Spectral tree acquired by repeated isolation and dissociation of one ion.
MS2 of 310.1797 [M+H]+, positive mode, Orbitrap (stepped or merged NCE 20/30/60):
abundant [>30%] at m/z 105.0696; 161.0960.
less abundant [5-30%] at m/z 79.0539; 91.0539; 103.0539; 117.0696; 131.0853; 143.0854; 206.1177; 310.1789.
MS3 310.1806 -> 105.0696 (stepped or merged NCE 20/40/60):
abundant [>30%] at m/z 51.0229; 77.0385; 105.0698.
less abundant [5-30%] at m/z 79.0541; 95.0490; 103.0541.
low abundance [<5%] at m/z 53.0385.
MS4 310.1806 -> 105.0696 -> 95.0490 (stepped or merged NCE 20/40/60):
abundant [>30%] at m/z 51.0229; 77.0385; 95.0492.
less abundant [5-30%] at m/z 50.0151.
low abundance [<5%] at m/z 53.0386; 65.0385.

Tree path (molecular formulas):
C20H24NO2+ -(C12H15NO2)-> C8H9+
- Formula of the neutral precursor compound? C20H23NO2
- Candidate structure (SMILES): c1cccc(C2(C(=O)NC(C)c3ccccc3)CCOCC2)c1
